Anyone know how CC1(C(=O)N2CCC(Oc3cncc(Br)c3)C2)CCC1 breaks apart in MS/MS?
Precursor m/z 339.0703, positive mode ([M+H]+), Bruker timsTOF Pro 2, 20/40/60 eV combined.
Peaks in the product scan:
94.029 49 C5H4NO+
95.037 69 C5H5NO+
97.066 25 C6H9O+
138.092 73 C8H12NO+
166.123 271 C10H16NO+
173.956 701 C5H5BrNO+
276.027 41 C13H13BrN2+
339.071 999 C15H20BrN2O2+
